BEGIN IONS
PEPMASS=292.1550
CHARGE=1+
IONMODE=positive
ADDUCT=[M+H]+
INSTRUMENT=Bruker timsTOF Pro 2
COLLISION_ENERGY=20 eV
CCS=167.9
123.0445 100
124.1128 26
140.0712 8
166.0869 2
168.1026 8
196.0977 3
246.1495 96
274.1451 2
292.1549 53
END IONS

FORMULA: C16H21NO4
NAME: 1-(4,5-dimethylfuran-2-carbonyl)-octahydro-1H-indole-2-carboxylic acid
SMILES: c1c(C(=O)N2C(C(=O)O)CC3CCCCC32)oc(C)c1C
